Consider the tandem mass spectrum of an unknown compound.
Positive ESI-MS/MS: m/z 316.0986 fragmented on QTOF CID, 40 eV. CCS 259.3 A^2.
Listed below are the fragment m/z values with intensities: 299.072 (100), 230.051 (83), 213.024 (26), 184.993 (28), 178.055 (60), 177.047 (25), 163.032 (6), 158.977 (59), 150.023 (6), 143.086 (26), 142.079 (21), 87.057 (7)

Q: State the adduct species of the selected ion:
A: [M+H]+
Q: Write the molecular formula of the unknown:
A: C14H19Cl2N3O
Q: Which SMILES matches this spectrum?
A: N(CCN)C(=O)N1CCC(c2c(Cl)cccc2Cl)CC1
